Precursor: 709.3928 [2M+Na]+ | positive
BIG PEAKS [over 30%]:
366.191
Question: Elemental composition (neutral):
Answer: C18H25N5O2
Question: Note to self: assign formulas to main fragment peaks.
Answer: 366.191 C18H25N5NaO2+
Question: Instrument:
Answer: Bruker timsTOF Pro 2
Question: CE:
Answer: stepped 20/40/60 eV
Question: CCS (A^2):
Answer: 270.2
